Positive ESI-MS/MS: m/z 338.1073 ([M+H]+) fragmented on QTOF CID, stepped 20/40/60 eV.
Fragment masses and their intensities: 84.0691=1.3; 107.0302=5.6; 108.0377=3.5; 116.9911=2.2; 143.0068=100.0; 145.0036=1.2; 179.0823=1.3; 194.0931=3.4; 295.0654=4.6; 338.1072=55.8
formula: C16H17ClFN3O2
smiles: c1(F)cccc(Cl)c1CN1CCN(C(=O)c2cc(C)no2)CC1
